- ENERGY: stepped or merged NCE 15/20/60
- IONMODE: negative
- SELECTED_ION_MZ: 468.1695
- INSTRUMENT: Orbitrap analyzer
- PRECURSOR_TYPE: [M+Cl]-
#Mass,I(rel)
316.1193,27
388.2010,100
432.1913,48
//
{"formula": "C25H27N3O4", "groups": "lactone, alcohol, secondary amine, benzene ring, pyridine", "smiles": "CCC1(O)C(=O)OCc2c1cc1n(c2=O)Cc2c-1nc1ccccc1c2CCNC(C)C", "name": "Belotecan"}
